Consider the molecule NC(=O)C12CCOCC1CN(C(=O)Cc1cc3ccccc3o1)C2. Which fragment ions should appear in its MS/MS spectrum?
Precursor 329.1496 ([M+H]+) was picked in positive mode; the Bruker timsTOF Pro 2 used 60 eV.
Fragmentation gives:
68.050 : 3 "C4H6N+"; 77.039 : 15 "C6H5+"; 79.055 : 6 "C6H7+"; 80.050 : 3 "C5H6N+"; 81.070 : 2 "C6H9+"
82.066 : 8 "C5H8N+"; 93.058 : 4 "C6H7N+"; 94.066 : 6 "C6H8N+"; 96.082 : 3 "C6H10N+"; 97.065 : 14 "C6H9O+"
102.047 : 2 "C8H6+"; 103.055 : 19 "C8H7+"; 105.033 : 3 "C7H5O+"; 108.082 : 5 "C7H10N+"; 126.092 : 25 "C7H12NO+"
131.050 : 100 "C9H7O+"
